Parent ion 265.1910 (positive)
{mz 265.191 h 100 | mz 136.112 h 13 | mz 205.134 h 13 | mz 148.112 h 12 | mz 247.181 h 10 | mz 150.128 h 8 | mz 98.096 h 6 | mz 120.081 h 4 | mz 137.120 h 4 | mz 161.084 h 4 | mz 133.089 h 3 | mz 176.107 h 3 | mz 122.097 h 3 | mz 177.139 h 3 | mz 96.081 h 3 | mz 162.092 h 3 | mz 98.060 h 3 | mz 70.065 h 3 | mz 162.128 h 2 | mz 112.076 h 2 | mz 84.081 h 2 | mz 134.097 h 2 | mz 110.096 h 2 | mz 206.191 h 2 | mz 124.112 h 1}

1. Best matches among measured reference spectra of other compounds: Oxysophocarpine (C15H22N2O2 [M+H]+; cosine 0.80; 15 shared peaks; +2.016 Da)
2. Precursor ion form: [M+H]+
3. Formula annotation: C15H24N2O2
4. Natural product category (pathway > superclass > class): Alkaloids / Lysine alkaloids / Quinolizidine alkaloids
5. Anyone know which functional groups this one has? lactam, piperidine
6. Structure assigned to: Oxymatrine
7. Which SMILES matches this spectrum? C1CC[N+]2([O-])CCCC3C4CCCC(=O)N4CC1C32
8. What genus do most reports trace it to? Sophora
9. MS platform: Orbitrap ID-X
10. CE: merged NCE 20/45/60
